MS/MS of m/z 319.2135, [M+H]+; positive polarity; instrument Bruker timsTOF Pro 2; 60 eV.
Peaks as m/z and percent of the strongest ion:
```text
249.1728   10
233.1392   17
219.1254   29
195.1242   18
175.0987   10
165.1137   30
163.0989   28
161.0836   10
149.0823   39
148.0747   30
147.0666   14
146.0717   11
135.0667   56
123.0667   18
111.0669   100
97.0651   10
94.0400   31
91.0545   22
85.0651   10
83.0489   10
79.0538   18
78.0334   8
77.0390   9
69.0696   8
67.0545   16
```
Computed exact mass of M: 318.2056. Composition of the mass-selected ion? C17H27N4O2+. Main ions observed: 149.0823 C7H9N4+; 135.0667 C6H7N4+; 111.0669 C4H7N4+. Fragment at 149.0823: C7H9N4+. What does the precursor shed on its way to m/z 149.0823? C10H18O2. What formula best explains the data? C17H26N4O2. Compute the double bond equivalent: 7. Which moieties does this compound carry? aniline nitrogen, pyrimidine. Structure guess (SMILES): C1(Nc2nccc(NC3CCCOC3)n2)C2CCOC2C1(C)C.
